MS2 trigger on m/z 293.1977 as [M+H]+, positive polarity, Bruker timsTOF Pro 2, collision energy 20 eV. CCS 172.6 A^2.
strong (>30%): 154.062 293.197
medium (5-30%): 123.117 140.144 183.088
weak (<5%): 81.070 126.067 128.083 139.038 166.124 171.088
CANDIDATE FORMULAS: C15H24N4O2 (+1.7 ppm), C12H25FN4O3 (-2.2 ppm), C14H29ClN2O2 (-4.6 ppm), C8H21FN10O (+7.0 ppm); 10 CHNOPSFCl formulas within 10 ppm
FORMULA: C15H24N4O2
PRECURSOR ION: C15H25N4O2+
FRAGMENTS: 183.088 C7H11N4O2+, 171.088 C6H11N4O2+, 154.062 C6H8N3O2+, 140.144 C9H18N+, 123.117 C9H15+
RDBE: 6
GROUPS: methoxy, urea, pyrazole
SMILES: COc1nn(C)cc1NC(=O)N1CC2(CCC2)C1C(C)C
NAME: N-(3-methoxy-1-methyl-1H-pyrazol-4-yl)-1-(propan-2-yl)-2-azaspiro[3.3]heptane-2-carboxamide
